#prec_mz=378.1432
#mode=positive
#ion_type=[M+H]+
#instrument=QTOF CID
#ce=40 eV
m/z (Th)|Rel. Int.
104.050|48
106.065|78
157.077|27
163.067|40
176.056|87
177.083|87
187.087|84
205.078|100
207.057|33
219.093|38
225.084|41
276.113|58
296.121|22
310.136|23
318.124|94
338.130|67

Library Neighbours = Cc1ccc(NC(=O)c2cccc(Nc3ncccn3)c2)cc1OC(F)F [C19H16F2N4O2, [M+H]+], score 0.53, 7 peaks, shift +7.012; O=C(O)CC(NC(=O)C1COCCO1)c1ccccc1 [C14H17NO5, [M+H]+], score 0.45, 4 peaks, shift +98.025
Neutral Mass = 377.1351
Formula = C19H18F3N3O2
Rdbe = 11
Smiles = CC(=O)Nc1ccc(NC2CCN(c3ccccc3)C2=O)c(C(F)(F)F)c1
